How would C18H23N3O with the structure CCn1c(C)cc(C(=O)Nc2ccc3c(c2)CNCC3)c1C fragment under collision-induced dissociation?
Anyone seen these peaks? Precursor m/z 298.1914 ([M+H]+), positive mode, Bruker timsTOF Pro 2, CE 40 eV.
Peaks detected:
**major (above 30% of base peak)** 150.092
**moderate (5-30%)** 124.113	96.081	122.061
**minor (below 5%)** 94.066	95.073
CCS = 183.8
